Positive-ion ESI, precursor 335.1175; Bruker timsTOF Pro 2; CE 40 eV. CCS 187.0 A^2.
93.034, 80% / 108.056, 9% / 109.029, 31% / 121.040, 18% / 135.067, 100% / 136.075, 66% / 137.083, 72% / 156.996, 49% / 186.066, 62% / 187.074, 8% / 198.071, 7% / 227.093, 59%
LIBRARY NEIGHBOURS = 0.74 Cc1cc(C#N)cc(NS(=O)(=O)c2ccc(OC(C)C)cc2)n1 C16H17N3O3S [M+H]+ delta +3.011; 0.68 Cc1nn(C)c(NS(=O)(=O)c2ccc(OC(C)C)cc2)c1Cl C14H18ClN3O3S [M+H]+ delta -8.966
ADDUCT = [M+H]+
CANDIDATE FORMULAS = C15H18N4O3S (+0.8 ppm), C20H15FN2O2 (-4.6 ppm), C11H18N4O8 (-6.7 ppm); 75 CHNOPSFCl formulas within 10 ppm
FORMULA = C15H18N4O3S
FRAGMENTS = 137.083 C6H9N4+; 135.067 C6H7N4+; 93.034 C6H5O+
SMILES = c1(S(=O)(=O)Nc2nn(C)c(C)c2C#N)ccc(OC(C)C)cc1
NAME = N-(4-cyano-1,5-dimethyl-1H-pyrazol-3-yl)-4-(propan-2-yloxy)benzene-1-sulfonamide
